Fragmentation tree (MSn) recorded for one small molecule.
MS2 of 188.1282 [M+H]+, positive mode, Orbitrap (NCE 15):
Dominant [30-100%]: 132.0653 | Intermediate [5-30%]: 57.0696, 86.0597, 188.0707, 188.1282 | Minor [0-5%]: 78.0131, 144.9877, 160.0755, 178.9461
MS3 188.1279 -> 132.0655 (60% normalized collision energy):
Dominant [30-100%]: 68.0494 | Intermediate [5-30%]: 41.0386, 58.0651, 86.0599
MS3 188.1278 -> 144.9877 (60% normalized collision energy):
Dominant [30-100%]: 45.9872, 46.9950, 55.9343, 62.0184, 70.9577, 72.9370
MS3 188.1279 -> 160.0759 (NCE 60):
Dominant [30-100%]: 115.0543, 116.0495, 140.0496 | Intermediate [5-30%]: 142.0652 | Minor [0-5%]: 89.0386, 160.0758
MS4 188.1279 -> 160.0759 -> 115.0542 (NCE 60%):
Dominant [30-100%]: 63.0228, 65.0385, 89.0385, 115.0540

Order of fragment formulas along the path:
C9H18NO3+ -(C4H8)-> C5H10NO3+
{"formula": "C9H17NO3", "name": "H-Hyp(tBu)-OH", "smiles": "CC(C)(C)OC1CNC(C(=O)O)C1"}
